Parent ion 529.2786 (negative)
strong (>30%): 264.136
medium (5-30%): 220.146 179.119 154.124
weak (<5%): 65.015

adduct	[2M-H]-
formula	C13H19N3O3
groups	carboxylic acid; amide; pyrazole
smiles	CC1(C(=O)Nc2cc(C(=O)O)[nH]n2)CCCCCC1
instrument	Bruker timsTOF Pro 2
collision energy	20/40/60 eV combined
ccs	247.9
